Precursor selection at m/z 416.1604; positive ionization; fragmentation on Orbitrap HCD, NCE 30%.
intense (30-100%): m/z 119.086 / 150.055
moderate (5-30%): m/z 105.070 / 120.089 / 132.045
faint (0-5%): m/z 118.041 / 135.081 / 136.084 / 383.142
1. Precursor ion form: [M+H]+
2. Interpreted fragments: 150.055 C8H8NO2+, 132.045 C8H6NO+, 105.070 C8H9+
3. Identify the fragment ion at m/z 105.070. C8H9+
4. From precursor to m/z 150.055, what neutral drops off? C16H14N2O2
5. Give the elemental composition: C24H21N3O4
6. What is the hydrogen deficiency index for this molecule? 16
7. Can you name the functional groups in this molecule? amide; benzene ring; pyrimidine
8. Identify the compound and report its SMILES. O=C(NO)c1ccc(Cn2c(=O)n(CCc3ccccc3)c(=O)c3ccccc32)cc1
